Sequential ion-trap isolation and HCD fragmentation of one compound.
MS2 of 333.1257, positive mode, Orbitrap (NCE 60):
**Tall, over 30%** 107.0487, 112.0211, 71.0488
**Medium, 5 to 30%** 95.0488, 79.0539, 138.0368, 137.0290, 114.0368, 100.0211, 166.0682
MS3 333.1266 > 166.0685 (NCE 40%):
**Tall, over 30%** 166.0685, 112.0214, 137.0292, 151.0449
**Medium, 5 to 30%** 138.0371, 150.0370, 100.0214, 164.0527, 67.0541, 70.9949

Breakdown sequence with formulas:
C17H21N2O3S+ -(C8H9NO3)-> C9H12NS+
{"adduct": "[M+H]+", "formula": "C17H20N2O3S", "smiles": "Cc1nc(C2CCCOC2)sc1C(=O)NCc1cccc(O)c1", "name": "N-[(3-hydroxyphenyl)methyl]-4-methyl-2-(oxan-3-yl)-1,3-thiazole-5-carboxamide"}
